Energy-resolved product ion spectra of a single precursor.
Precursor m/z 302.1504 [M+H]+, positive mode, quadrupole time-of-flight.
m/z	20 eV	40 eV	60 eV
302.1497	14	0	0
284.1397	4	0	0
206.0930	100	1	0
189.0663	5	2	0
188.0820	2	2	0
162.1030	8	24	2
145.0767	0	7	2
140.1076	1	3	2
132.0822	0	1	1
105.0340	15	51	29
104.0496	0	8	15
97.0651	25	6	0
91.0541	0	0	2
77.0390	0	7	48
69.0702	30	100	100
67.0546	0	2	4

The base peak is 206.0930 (C10H12N3O2+) when the collision energy is low and 69.0702 (C5H9+) when it is high.
{"fragments": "206.0930 C10H12N3O2+, 162.1030 C9H12N3+, 97.0651 C6H9O+, 77.0390 C6H5+, 69.0702 C5H9+", "formula": "C16H19N3O3", "smiles": "O=C(NCCOc1nnc(-c2ccccc2)o1)C1CCCC1"}
